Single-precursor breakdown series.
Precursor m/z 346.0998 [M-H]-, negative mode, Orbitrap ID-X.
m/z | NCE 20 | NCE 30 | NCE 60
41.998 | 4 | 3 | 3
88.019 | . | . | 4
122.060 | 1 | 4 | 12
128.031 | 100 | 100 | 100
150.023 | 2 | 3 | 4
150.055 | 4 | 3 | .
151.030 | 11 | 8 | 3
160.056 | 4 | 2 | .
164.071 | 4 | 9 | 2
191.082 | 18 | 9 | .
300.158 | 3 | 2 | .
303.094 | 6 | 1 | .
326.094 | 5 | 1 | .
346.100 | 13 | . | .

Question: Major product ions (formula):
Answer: 191.082 C10H11N2O2-; 128.031 C6H4F2N-; 122.060 C7H8NO-
Question: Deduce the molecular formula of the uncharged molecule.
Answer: C17H15F2N3O3
Question: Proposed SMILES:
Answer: Cc1noc(C)c1-c1ccc(CNC(=O)Nc2c(F)cccc2F)o1
